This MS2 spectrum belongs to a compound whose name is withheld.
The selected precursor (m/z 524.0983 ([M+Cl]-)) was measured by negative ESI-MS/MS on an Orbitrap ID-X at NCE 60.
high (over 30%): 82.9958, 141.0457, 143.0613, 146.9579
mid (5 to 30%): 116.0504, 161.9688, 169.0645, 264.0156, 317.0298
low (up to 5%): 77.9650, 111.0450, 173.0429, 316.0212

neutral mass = 489.1293
precursor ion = C25H23ClN5O2S2-
fragments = 161.9688 C4H4NO2S2-, 146.9579 C4H3O2S2-, 143.0613 C9H7N2-, 141.0457 C9H5N2-, 82.9958 C4H3S-
formula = C25H23N5O2S2
rdbe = 17
class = Benzodiazepines / 1,4-benzodiazepines
groups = aniline nitrogen; nitrile; sulfonamide; benzene ring; thiophene; imidazole
smiles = c12cc(C#N)ccc1N(Cc1cnc[nH]1)CC(Cc1ccccc1)N(S(=O)(=O)c1cccs1)C2
